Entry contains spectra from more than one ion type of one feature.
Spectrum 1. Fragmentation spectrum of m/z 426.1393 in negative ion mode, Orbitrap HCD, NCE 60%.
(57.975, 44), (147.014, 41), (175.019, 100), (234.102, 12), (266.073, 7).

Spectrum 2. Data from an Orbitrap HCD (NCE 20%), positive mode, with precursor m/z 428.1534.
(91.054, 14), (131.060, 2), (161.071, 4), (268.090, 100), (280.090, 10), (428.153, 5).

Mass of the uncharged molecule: 427.1466 from 426.1393 as [M-H]-; 427.1461 from 428.1534 as [M+H]+.
1. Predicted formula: C24H21N5OS
2. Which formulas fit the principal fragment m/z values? from the [M+H]+ precursor, 280.090 C16H14N3S+, 268.090 C15H14N3S+, 161.071 C9H9N2O+, 91.054 C7H7+
3. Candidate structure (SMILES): Cc1[nH]c(=O)c(C#N)c(C)c1CSc1nnc(-c2ccccc2)n1Cc1ccccc1
